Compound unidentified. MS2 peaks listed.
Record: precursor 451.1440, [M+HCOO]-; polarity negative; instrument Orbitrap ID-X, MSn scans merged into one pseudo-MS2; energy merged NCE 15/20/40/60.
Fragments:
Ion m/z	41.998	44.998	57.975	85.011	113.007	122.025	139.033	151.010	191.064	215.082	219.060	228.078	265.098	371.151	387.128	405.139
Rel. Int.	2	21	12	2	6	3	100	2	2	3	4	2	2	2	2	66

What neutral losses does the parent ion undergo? CH2O2 (formic acid from the adduct) to 405.139. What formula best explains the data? C22H22N4O2S. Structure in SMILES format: Cc1cc(C)nc(SCc2ccc(C(=O)NCCc3c[nH]c4ccccc34)o2)n1.
